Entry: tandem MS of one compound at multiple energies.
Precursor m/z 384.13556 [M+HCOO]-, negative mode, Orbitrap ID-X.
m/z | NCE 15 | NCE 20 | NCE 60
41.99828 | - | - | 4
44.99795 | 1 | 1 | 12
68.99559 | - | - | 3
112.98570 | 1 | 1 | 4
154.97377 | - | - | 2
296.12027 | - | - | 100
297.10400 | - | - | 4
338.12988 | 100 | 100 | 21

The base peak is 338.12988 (C22H16N3O-) when the collision energy is low and 296.12027 (C20H14N3-) when it is high.
1. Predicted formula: C22H17N3O
2. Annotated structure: CC(=O)Nc1ccc2nc(-c3ccccc3)c(-c3ccccc3)nc2c1
